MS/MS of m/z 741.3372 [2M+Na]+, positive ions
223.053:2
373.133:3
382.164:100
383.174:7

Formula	C18H22FN5O2
Instrument	Bruker timsTOF Pro 2
Collision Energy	stepped 20/40/60 eV
